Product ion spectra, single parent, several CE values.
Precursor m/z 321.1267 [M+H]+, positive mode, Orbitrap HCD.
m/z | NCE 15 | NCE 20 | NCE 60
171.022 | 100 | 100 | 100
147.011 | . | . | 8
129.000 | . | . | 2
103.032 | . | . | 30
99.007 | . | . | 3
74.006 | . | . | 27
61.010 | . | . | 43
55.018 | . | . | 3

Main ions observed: 171.022 C6H7N2O2S+
Composition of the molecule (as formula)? C16H20N2O3S
Which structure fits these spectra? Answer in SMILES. CCCOc1ccc(Cc2c(O)nc(SC)[nH]c2=O)cc1C
